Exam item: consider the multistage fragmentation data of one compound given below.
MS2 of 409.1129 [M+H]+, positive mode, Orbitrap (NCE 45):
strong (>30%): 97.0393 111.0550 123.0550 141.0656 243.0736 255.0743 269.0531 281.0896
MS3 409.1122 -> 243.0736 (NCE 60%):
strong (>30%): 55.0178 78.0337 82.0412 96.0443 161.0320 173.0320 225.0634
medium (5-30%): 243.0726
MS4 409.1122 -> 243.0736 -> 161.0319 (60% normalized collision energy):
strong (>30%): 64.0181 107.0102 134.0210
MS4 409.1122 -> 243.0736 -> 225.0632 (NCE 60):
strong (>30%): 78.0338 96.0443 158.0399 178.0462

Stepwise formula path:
C18H16F3N4O4+ -(C7H6N2O3)-> C11H10F3N2O+ -(C5H6O)-> C6H4F3N2+
C18H16F3N4O4+ -(C7H6N2O3)-> C11H10F3N2O+ -(H2O)-> C11H8F3N2+
So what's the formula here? C18H15F3N4O4
Can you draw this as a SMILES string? O=C1C=CN(c2c(F)cc(N3CC(CNc4ccon4)OC3=O)c(F)c2F)CC1
Best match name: Contezolid
